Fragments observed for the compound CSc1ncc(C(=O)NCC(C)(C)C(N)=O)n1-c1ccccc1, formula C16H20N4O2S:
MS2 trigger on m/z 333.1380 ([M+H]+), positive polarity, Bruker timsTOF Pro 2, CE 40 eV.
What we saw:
BEGIN PEAKS
246.0708: 1.00
217.0437: 0.67
202.0203: 0.23
175.0331: 0.12
191.0645: 0.10
189.0492: 0.07
231.0466: 0.06
144.0451: 0.05
174.0255: 0.03
230.0388: 0.03
118.0658: 0.02
116.0498: 0.02
END PEAKS
